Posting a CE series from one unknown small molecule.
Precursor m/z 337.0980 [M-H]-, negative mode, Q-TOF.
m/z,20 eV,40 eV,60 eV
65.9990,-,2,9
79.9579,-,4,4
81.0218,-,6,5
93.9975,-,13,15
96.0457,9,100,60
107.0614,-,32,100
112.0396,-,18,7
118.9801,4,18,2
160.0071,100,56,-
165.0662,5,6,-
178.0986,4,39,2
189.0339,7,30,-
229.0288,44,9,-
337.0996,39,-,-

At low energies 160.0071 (C5H6NO3S-) dominates the spectrum; 107.0614 (C6H7N2-) does so at high energies.
Question: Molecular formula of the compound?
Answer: C14H18N4O4S
Question: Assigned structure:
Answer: Cc1ccc(NC(=O)CN(C)S(=O)(=O)c2c(C)noc2C)nc1
Question: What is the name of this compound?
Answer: 2-(N-methyl-3,5-dimethyl-1,2-oxazole-4-sulfonamido)-N-(5-methylpyridin-2-yl)acetamide
